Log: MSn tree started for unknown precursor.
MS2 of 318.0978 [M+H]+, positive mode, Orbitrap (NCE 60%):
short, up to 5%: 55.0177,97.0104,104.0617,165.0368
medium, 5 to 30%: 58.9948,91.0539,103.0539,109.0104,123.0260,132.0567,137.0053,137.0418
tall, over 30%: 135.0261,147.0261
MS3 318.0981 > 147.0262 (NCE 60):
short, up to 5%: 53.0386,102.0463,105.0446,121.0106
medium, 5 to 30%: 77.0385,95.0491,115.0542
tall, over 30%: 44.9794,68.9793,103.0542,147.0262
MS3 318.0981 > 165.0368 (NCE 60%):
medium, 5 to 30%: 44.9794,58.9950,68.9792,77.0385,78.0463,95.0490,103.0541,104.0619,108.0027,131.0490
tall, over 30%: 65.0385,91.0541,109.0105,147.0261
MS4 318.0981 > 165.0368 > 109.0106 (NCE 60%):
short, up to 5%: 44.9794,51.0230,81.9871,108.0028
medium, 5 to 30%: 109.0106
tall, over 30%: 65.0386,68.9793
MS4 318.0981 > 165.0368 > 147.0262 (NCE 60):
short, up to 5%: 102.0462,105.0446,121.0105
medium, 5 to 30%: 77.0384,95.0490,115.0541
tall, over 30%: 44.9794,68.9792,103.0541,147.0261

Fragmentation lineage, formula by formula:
C17H20NOS2+ -(C8H13NOS)-> C9H7S+
C17H20NOS2+ -(C8H11NS)-> C9H9OS+ -(C3H4O)-> C6H5S+
C17H20NOS2+ -(C8H11NS)-> C9H9OS+ -(H2O)-> C9H7S+
Formula	C17H19NOS2
Smiles	CCSc1ccccc1C(=O)NCC1(c2ccsc2)CC1
